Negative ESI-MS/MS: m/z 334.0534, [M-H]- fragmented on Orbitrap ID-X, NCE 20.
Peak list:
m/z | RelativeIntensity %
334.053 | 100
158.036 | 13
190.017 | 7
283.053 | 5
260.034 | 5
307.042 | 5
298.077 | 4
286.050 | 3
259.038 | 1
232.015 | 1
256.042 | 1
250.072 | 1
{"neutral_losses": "ClH (hydrogen chloride) to 298.077", "formula": "C14H14ClN5OS", "smiles": "CSCCNc1cnn(-c2nc3ccccc3[nH]2)c(=O)c1Cl"}
